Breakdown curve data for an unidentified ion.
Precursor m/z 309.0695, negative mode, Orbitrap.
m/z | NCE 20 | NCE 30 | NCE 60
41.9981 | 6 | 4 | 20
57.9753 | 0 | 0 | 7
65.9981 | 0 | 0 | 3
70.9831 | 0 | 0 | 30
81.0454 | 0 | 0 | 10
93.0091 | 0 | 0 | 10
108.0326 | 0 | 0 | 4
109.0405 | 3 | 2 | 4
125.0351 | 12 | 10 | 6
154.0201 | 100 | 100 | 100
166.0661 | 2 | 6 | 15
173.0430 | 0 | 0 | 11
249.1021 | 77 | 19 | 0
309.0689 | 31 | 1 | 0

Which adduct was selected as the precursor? [M-H]-
Deduce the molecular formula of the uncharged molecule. C17H14N2O2S
Top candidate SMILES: c1ccc2c(C(=O)CSc3nc(=O)cc(C)[nH]3)cccc2c1
